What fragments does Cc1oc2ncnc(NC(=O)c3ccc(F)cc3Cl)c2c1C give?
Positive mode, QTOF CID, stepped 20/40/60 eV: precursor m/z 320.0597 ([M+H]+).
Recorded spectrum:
M/Z  Rel. Int.  assignment
108.9845  6.3  C6H2Cl+
128.9907  33.2  C6H3ClF+
147.0561  5.7
156.9868  100.0  C7H3ClFO+
165.0664  3.1
302.0496  7.4  C15H10ClFN3O+
320.0607  63.9  C15H12ClFN3O2+
